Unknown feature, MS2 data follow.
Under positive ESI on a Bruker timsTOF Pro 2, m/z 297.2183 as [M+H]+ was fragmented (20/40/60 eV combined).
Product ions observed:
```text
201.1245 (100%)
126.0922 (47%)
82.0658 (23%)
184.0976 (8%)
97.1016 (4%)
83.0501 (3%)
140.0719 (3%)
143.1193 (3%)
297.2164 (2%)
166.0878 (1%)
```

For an [M+H]+ ion, the uncharged species has mass 297.2183 - 1.0073 = 296.2110 Da.
Tolerance 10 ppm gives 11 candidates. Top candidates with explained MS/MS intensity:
C9H28N8OS +1.2 ppm, 62%
C16H28N2O3 +3.5 ppm, 100%
C14H30F2N2S +4.2 ppm, 58%
C10H29N6O2P +7.0 ppm, 60%
C9H25FN8O2 +8.7 ppm, 60%
Chosen: C16H28N2O3. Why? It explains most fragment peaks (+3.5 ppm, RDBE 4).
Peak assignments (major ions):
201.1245 C9H17N2O3+, loss of C7H12
184.0976 C9H14NO3+, loss of C7H15N
140.0719 C7H10NO2+, loss of C9H19NO
126.0922 C7H12NO+, loss of C9H17NO2
97.1016 C7H13+, loss of C9H16N2O3
83.0501 C5H7O+, loss of C11H22N2O2
82.0658 C5H8N+, loss of C11H21NO3
Proposed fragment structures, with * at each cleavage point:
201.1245 *OCC(=O)N1CCC(CC(N)=O)CC1
184.0976 *OCC(=O)N1CCC(CC(*)=O)CC1
140.0719 *OCC(=O)N1CCC(*)CC1
97.1016 *C1CCCCC1C
Compound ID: 2-(1-{2-[(2-methylcyclohexyl)oxy]acetyl}piperidin-4-yl)acetamide; molecular formula C16H28N2O3; SMILES CC1CCCCC1OCC(=O)N1CCC(CC(N)=O)CC1
